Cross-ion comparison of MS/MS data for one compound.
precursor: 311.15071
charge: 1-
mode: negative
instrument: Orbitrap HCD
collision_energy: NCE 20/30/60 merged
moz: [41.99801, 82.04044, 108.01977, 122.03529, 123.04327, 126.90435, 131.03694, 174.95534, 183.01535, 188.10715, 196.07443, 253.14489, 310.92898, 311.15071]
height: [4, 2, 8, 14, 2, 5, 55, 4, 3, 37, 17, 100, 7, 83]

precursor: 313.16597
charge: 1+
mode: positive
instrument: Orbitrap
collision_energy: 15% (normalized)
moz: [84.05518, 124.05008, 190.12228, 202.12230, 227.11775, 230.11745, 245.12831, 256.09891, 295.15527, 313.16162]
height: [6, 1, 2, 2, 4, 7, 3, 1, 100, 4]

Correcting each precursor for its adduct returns 312.1580 from 311.15071 as [M-H]-; 312.1587 from 313.16597 as [M+H]+.
formula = C17H20N4O2
fragments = from the [M+H]+ precursor, 295.15527 C17H19N4O+, 230.11745 C14H16NO2+, 227.11775 C14H15N2O+, 84.05518 C3H6N3+
smiles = CC(C)Cn1ccc2c(OCC(=O)Nc3ccn[nH]3)cccc21
